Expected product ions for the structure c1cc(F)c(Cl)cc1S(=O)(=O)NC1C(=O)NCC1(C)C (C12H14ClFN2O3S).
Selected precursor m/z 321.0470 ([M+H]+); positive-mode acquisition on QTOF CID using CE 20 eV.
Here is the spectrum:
pic 98.0600 / 3, pic 111.0919 / 9, pic 128.9902 / 2, pic 175.9752 / 3, pic 176.9577 / 100, pic 191.0473 / 2, pic 192.9526 / 9, pic 303.0366 / 19, pic 321.0480 / 87
Collision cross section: 167.5
